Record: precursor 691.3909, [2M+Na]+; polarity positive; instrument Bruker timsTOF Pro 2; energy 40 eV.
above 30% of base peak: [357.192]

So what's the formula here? C17H26N4O3
